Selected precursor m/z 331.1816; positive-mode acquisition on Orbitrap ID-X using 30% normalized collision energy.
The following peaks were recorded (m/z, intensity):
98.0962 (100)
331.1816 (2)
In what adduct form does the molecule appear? [M+H]+. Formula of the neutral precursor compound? C22H22N2O. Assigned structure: CC1CCCN1CCc1cc2cc(-c3ccc(C#N)cc3)ccc2o1.
